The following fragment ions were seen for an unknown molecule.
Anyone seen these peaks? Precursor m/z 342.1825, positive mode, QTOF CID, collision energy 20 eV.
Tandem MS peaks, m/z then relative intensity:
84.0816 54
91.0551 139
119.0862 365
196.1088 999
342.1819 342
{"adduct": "[M+H]+", "formula": "C19H23N3O3", "smiles": "CCC(C(=O)N1CCC(NC(=O)c2ccon2)CC1)c1ccccc1", "name": "N-[1-(2-phenylbutanoyl)piperidin-4-yl]-1,2-oxazole-3-carboxamide"}
